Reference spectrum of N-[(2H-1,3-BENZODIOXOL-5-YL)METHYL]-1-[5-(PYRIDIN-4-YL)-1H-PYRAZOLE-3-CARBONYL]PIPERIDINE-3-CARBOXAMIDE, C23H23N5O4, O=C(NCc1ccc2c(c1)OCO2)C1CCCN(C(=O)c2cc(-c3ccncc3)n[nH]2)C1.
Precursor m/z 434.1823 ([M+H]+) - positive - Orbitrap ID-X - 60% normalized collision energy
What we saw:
84.0806 | 5% [C5H10N+]; 89.0384 | 9% [C7H5+]; 112.0756 | 5% [C6H10NO+]; 116.0493 | 97% [C8H6N+]; 135.0440 | 100% [C8H7O2+]; 144.0443 | 42% [C9H6NO+]; 172.0505 | 41% [C9H6N3O+]; 190.0611 | 94%; 263.1392 | 2% [C14H19N2O3+]
